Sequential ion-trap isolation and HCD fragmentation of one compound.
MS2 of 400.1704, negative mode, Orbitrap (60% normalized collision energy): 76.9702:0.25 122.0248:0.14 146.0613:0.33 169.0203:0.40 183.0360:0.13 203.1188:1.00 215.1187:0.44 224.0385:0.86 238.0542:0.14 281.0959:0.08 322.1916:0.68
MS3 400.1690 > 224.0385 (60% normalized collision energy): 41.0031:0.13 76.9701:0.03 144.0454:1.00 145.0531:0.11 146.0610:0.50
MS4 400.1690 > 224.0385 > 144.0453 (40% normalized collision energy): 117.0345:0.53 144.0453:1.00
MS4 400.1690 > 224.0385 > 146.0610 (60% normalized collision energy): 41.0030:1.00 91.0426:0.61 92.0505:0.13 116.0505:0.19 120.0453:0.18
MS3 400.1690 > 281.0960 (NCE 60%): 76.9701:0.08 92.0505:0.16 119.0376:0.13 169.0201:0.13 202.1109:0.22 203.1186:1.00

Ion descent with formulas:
C21H26N3O3S- -(C11H16N2)-> C10H10NO3S- -(CH4O2S)-> C9H6NO-
C21H26N3O3S- -(C11H16N2)-> C10H10NO3S- -(CH2O2S)-> C9H8NO-
C21H26N3O3S- -(C8H9N)-> C13H17N2O3S-
Q: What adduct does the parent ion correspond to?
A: [M-H]-
Q: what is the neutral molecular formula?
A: C21H27N3O3S
Q: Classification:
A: Organooxygen compounds / Carbonyl compounds
Q: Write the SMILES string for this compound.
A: CS(=O)(=O)Nc1ccc(C(=O)C2CCN(CCc3cccc(C)n3)CC2)cc1
